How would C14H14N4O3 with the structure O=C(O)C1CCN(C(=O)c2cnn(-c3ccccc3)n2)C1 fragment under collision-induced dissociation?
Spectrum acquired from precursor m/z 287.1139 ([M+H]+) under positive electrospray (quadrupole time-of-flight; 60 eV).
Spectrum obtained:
63.0231: 0.02 / 65.0389: 0.12 / 77.0385: 0.46 / 89.0389: 0.78 / 90.0340: 0.36 / 116.0500: 0.56 / 117.0453: 1.00 / 145.0398: 0.03 / 172.0509: 0.46
CCS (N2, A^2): 165.6
